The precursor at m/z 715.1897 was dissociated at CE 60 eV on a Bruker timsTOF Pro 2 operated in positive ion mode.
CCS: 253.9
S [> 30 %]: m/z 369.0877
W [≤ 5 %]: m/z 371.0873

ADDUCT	[2M+Na]+
FORMULA	C17H18N2O4S
PRECURSOR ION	C34H36N4NaO8S2+
FRAGMENTS	369.0877 C17H18N2NaO4S+
RDBE	10
